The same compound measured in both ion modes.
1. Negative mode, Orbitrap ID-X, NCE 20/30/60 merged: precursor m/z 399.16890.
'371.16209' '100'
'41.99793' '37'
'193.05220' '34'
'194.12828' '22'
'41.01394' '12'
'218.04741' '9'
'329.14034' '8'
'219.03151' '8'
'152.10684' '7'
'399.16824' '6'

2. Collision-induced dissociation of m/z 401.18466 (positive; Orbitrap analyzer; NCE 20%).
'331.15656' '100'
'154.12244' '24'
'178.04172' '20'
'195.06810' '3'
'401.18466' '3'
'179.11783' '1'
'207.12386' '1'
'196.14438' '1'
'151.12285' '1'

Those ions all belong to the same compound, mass 400.1762 from 399.16890 as [M-H]-, 400.1774 from 401.18466 as [M+H]+.
1. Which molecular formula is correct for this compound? C20H25ClN6O
2. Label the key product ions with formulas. from the [M-H]- precursor, 41.99793 CNO-
3. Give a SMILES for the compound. O=C(CC1(Cn2cnnn2)CCCCC1)NCCc1c[nH]c2ccc(Cl)cc12
